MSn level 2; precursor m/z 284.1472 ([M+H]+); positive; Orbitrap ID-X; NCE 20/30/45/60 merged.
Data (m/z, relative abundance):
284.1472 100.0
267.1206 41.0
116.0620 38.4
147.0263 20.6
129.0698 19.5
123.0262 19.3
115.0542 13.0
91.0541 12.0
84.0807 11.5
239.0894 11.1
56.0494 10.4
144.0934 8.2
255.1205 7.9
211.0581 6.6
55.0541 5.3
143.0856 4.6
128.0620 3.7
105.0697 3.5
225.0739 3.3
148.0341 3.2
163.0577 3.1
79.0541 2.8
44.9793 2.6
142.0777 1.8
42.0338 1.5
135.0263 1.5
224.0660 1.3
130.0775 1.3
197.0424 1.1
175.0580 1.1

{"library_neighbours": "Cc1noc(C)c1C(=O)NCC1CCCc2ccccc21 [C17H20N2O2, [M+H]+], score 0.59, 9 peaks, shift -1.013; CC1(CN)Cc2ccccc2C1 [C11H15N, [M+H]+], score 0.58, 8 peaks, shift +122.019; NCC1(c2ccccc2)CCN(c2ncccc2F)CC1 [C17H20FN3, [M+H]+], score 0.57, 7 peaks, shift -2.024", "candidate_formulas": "C12H20F3NO3 (+1.4 ppm), C18H21NS (+1.6 ppm), C10H17N7O3 (+2.2 ppm), C8H19F2N7S (+3.0 ppm), C8H22N5O4P (-3.6 ppm); 8 CHNOPSFCl formulas within 5 ppm", "formula": "C18H21NS", "precursor_ion": "C18H22NS+", "fragments": "267.1206 C18H19S+; 147.0263 C9H7S+; 116.0620 C9H8+", "smiles": "Cc1ccc(Sc2ccccc2C2CCNCC2)cc1", "name": "Tedatioxetine"}
